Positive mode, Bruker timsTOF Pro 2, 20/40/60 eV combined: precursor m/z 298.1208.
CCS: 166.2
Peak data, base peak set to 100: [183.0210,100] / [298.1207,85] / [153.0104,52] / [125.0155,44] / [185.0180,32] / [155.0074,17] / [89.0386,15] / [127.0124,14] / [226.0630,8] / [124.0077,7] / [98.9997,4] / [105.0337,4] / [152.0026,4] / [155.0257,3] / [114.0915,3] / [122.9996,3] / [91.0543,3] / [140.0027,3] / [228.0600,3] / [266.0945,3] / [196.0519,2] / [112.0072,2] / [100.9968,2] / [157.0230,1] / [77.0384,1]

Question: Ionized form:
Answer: [M+H]+
Question: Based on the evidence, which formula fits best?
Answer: C15H20ClNO3
Question: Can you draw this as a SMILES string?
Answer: COC(=O)c1ccc(Cl)c(CN(C)CC2CCOC2)c1
